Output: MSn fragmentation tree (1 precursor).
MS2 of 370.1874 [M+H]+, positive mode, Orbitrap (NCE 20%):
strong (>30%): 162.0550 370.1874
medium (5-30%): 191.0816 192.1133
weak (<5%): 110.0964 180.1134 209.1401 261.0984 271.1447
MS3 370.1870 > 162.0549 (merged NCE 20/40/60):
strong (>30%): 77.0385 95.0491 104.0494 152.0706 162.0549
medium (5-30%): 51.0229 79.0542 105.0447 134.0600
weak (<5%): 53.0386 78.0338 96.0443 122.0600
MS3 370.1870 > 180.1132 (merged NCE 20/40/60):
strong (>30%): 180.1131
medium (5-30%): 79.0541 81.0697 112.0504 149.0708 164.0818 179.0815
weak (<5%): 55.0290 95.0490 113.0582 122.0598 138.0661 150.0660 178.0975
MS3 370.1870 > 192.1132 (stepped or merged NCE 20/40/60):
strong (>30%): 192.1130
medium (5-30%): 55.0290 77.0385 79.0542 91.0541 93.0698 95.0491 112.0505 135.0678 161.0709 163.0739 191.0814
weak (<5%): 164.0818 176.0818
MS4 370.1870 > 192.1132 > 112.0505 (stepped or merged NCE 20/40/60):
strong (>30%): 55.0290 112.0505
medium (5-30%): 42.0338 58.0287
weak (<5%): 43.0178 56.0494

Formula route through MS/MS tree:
C19H24N5O3+ -(C10H16N4O)-> C9H8NO2+
C19H24N5O3+ -(C10H10N2O2)-> C9H14N3O+
C19H24N5O3+ -(C9H10N2O2)-> C10H14N3O+ -(C6H8)-> C4H6N3O+
Formula: C19H23N5O3
Identify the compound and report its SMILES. Cn1c(C2C(C3CC3)CCN2C(=O)c2cnc3c(c2)CCOC3)n[nH]c1=O
